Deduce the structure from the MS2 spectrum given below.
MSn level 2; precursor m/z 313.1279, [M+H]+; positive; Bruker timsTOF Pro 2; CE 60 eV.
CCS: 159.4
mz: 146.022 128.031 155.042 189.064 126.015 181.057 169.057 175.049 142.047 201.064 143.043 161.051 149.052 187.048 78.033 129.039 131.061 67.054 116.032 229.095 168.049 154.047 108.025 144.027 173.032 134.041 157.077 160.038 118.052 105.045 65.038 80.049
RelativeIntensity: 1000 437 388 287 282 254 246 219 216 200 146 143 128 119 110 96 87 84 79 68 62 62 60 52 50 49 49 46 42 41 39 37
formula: C14H15F3N4O
smiles: Cc1noc(C2CCCN(c3cccc(C(F)(F)F)n3)C2)n1
